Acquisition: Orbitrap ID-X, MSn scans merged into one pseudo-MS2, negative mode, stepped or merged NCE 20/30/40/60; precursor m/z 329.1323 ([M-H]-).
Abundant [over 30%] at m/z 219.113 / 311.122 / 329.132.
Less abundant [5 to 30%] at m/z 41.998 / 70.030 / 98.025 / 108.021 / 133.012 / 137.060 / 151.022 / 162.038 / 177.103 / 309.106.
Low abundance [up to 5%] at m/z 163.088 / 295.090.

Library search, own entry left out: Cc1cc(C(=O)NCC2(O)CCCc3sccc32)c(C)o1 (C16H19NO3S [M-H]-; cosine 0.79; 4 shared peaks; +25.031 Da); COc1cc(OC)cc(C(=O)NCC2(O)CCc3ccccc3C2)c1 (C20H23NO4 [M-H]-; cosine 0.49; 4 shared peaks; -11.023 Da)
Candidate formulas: C17H24ClFO3 (-0.7 ppm), C18H22N2O2S (-1.9 ppm), C20H23ClO2 (+2.8 ppm); 30 CHNOPSFCl formulas within 5 ppm
Determine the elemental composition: C18H22N2O2S
Formula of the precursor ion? C18H21N2O2S-
Note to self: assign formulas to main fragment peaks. 311.122 C18H19N2OS-, 219.113 C12H15N2O2-, 108.021 C6H4O2-, 98.025 C4H4NO2-, 70.030 C3H4NO-
Losses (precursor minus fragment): H2O (water) to 311.122
Q: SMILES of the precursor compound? CN(C)c1cccc(C(=O)NCC2(O)CCCc3sccc32)c1
